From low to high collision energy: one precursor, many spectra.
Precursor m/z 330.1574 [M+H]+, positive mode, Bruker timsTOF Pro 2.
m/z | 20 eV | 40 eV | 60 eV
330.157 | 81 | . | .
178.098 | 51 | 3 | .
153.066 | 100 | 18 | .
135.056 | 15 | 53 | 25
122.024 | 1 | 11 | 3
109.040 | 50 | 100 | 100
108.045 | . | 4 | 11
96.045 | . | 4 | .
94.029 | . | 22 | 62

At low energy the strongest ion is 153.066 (C7H9N2O2+), but at high energy 109.040 (C5H5N2O+) outgrows it.
Determine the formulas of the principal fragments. 178.098 C9H12N3O+, 153.066 C7H9N2O2+, 135.056 C7H7N2O+, 122.024 C6H4NO2+, 109.040 C5H5N2O+, 108.045 C6H6NO+, 94.029 C5H4NO+. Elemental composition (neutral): C16H19N5O3. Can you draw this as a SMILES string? CNC(=O)c1cc(OC2CCN(C(=O)c3ccnn3C)C2)ccn1. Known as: N-methyl-4-{[1-(1-methyl-1H-pyrazole-5-carbonyl)pyrrolidin-3-yl]oxy}pyridine-2-carboxamide.
